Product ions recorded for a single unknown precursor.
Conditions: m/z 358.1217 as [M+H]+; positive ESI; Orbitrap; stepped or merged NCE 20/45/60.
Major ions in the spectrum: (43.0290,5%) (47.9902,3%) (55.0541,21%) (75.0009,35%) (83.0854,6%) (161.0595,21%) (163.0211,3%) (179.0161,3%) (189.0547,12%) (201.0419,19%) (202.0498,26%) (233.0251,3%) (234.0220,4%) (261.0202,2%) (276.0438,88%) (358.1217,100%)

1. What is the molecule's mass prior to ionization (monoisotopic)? 357.1147
2. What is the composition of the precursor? C18H20N3O3S+
3. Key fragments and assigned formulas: 276.0438 C12H10N3O3S+; 83.0854 C6H11+; 55.0541 C4H7+
4. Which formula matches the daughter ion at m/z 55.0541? C4H7+
5. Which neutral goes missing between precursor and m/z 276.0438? C6H10
6. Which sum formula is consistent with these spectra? C18H19N3O3S
7. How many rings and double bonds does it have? 11
8. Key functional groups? methoxy, aniline nitrogen, benzene ring
9. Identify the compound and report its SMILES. COc1ccc2oc(=O)c(-c3nnc(NC4CCCCC4)s3)cc2c1
